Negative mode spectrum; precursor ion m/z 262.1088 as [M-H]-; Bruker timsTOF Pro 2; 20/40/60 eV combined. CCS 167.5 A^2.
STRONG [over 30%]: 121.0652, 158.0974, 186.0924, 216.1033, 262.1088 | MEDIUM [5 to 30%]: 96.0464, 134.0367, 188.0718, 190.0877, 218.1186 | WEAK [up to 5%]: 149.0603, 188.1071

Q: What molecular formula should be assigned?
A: C14H17NO4
Q: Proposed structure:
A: COCc1ccc(C(=O)N2CCCC2C(=O)O)cc1
